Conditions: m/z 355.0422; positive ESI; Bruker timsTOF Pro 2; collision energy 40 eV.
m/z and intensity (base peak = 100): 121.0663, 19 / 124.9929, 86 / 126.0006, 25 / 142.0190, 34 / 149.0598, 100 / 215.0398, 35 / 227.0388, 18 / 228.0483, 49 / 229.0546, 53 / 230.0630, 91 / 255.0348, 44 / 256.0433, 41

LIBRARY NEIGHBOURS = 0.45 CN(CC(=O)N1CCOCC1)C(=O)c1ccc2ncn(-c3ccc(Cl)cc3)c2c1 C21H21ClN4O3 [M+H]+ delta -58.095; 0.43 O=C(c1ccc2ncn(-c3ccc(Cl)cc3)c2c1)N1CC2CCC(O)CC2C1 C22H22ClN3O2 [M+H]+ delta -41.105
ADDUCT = [M+H]+
FORMULA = C14H14N2O5S2
SMILES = Cc1cc(C(=O)O)cc(S(=O)(=O)Nc2ccsc2C(N)=O)c1C
